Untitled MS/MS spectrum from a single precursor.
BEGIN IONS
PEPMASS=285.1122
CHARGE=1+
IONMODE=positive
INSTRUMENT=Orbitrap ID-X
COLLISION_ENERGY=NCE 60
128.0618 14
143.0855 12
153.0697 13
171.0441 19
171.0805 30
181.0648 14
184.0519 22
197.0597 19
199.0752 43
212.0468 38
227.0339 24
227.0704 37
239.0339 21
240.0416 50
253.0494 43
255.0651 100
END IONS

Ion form [M+H]+; neutral M computed as 285.1122 - 1.0073 = 284.1049.
With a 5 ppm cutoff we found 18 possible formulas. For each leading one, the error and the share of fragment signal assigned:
C8H18FN4O4P -0.2 ppm, 88%
C17H16O4 +0.2 ppm, 87%
C7H14F2N6O4 +1.6 ppm, 83%
Fragment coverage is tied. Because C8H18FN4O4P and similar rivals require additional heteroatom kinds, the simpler C17H16O4 is chosen (+0.2 ppm; RDBE 10).
Fragments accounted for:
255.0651 C15H11O4+, loss of C2H6
240.0416 C14H8O4+, loss of C3H9
227.0704 C14H11O3+, loss of C3H6O
212.0468 C13H8O3+, loss of C4H9O
199.0752 C13H11O2+, loss of C4H6O2
197.0597 C13H9O2+, loss of C4H8O2
171.0441 C11H7O2+, loss of C6H10O2
Explained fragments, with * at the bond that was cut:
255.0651 *C(C)(C)c1c2occc2c(OC)c2ccc(=O)oc12
227.0704 *c1c2ccoc2c(C(*)(C)C)c2oc(=O)ccc12
Into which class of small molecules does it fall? Phenylpropanoids and polyketides > Coumarins and derivatives > Furanocoumarins
In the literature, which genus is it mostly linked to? Ruta
Confirmed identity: Furopinnarin, C17H16O4, C=CC(C)(C)c1c2occc2c(OC)c2ccc(=O)oc12
